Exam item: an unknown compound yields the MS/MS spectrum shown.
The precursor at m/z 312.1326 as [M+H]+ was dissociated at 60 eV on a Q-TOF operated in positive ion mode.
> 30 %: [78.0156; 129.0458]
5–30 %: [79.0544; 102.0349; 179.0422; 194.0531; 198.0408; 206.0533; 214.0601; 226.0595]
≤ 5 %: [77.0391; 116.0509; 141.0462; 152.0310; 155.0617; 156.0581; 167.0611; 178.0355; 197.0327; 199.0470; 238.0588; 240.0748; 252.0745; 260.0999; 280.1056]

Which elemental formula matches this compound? C15H16F3N3O
Functional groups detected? alcohol, aniline nitrogen, benzene ring, piperidine, pyrimidine, trifluoromethyl
Translate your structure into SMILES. c1(N2CCCC(CO)C2)nc(C(F)(F)F)nc2ccccc12
